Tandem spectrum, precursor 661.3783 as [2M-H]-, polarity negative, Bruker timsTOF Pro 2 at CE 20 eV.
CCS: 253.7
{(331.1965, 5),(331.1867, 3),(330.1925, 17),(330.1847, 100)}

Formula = C15H29N3O3S
Fragments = 330.1847 C15H28N3O3S-
